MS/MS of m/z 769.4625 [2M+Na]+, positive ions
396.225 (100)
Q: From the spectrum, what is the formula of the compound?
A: C21H31N3O3
Q: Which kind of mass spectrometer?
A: Bruker timsTOF Pro 2
Q: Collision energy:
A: 40 eV
Q: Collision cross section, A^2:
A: 276.9
